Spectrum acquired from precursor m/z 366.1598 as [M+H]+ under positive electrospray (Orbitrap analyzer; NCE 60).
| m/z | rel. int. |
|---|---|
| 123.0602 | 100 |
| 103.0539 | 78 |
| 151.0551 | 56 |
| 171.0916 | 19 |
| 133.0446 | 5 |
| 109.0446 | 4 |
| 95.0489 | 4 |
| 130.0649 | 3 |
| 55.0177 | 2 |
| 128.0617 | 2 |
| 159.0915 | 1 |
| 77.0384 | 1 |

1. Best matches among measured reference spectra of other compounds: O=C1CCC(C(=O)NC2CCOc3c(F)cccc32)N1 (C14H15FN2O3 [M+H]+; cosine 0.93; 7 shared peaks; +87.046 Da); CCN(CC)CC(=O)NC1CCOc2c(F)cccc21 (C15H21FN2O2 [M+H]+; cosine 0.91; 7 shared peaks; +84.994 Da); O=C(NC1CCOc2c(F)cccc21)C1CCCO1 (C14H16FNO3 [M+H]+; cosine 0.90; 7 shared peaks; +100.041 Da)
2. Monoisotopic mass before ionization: 365.1540
3. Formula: C21H20FN3O2
4. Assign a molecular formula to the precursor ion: C21H21FN3O2+
5. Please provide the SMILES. Cc1nn(CC(=O)NC2CCOc3ccc(F)cc32)cc1-c1ccccc1
